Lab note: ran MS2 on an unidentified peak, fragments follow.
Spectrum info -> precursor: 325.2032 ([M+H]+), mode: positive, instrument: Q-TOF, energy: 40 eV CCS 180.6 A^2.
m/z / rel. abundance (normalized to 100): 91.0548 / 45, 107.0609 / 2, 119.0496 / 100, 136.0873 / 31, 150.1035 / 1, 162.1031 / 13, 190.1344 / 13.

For [M+H]+ the neutral molecule weighs 325.2032 - 1.0073 = 324.1959.
23 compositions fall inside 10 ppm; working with C19H24N4O (+2.8 ppm; RDBE 10).
Product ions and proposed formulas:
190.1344 C11H16N3+, loss of C8H9NO
162.1031 C9H12N3+, loss of C10H13NO
136.0873 C7H10N3+, loss of C12H15NO
119.0496 C8H7O+, loss of C11H18N4
91.0548 C7H7+, loss of C12H18N4O
Parts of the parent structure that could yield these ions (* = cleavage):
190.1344 *C1CCN(c2nc(C)cc(C)n2)CC1
119.0496 *C(=O)c1ccccc1C
91.0548 *c1ccccc1C
Result: N-[1-(4,6-dimethylpyrimidin-2-yl)piperidin-4-yl]-2-methylbenzamide | C19H24N4O | c1cccc(C(=O)NC2CCN(c3nc(C)cc(C)n3)CC2)c1C
